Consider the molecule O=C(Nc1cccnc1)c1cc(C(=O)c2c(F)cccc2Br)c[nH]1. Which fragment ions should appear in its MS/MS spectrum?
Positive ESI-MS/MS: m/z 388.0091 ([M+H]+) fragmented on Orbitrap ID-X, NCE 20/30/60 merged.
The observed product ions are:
strong (>30%): 95.0598 [C5H7N2+]
medium (5-30%): 121.0392 [C6H5N2O+] 200.9344 [C7H3BrFO+] 388.0090 [C17H12BrFN3O2+]
weak (<5%): 68.0491 [C4H6N+] 311.9663
